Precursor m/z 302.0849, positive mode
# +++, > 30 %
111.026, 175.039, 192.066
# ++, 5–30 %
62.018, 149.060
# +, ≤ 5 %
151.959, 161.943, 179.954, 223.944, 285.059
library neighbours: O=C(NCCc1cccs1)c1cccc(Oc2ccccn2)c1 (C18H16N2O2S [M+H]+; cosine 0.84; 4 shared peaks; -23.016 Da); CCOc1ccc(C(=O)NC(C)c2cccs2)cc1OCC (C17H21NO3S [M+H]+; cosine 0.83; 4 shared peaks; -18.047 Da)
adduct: [M+H]+
neutral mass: 301.0773
formula: C16H15NO3S
precursor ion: C16H16NO3S+
fragments: 192.066 C10H10NO3+, 175.039 C10H7O3+, 149.060 C9H9O2+, 111.026 C6H7S+
smiles: c12cccc(OC)c1oc(C(=O)NCCc1ccsc1)c2
instrument: Orbitrap ID-X
collision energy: NCE 30%
